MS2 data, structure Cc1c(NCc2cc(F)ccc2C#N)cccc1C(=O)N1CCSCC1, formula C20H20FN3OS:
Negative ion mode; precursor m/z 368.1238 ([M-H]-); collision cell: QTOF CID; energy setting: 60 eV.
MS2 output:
Peak m/z = 190.063; 185.071; 183.063; 120.025; 120.021
RelativeIntensity = 3; 7; 6; 100; 13
label = -; -; -; C7H3FN-; -
